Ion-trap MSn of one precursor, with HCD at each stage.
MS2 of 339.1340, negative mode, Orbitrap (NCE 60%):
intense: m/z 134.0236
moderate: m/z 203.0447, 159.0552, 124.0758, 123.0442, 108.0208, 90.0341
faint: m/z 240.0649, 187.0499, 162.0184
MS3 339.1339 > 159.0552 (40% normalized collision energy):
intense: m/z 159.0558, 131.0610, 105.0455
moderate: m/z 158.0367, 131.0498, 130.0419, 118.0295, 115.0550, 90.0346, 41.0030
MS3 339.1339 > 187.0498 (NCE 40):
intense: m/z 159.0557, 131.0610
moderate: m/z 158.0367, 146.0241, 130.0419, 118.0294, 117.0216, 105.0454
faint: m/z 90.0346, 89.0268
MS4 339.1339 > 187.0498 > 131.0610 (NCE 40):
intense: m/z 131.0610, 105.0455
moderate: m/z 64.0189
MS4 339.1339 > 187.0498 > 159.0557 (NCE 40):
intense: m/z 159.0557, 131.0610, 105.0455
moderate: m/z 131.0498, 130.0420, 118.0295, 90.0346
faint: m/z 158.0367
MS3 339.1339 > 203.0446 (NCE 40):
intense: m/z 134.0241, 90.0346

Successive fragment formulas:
C19H19N2O4- -(C10H12O3)-> C9H7N2O-
adduct: [M-H]-
formula: C19H20N2O4
smiles: CCOc1ccc(-c2n[nH]c(C)c2Oc2cccc(OC)c2)c(O)c1
